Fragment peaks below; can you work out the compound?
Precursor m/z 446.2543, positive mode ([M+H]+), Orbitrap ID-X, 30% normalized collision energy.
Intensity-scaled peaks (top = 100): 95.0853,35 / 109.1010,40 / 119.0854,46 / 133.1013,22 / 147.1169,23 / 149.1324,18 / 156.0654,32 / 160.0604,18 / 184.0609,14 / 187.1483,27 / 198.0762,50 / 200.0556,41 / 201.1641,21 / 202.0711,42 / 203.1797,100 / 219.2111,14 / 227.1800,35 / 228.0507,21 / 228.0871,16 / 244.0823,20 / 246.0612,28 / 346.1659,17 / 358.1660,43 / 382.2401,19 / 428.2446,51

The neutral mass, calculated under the [M+H]+ assumption, is 446.2543 - 1.0073 = 445.2470 Da.
Only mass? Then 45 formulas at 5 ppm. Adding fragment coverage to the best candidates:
C18H35N7O4S -0.2 ppm, 96%
C25H35NO6 +1.3 ppm, 96%
C23H37F2NO3S +1.8 ppm, 96%
Rather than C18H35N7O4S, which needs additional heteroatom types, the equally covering C25H35NO6 is selected (+1.3 ppm, RDBE 9).
The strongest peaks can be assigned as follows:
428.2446 C25H34NO5+, loss of water (H2O)
358.1660 C20H24NO5+, loss of C5H12O
203.1797 C15H23+, loss of C10H13NO6
198.0762 C9H12NO4+, loss of C16H24O2
119.0854 C9H11+, loss of C16H25NO6
Verdict: C1(=C(O)C2C(C(C)=CC)C=CC3CC(C)CC(C)C32)C(=O)NC(CC(C)(O)C(=O)O)C1=O (formula C25H35NO6).
Typical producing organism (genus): Chaetomium
